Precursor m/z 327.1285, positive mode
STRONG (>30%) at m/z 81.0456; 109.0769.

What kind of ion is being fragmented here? [M+H]+
Molecular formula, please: C17H18N4OS
Unsaturation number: 11
Top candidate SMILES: CCn1ccnc1CSc1nc(=O)c(C)c(-c2ccccc2)[nH]1
Instrument: Bruker timsTOF Pro 2
Which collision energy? 60 eV
Collision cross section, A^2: 173.2
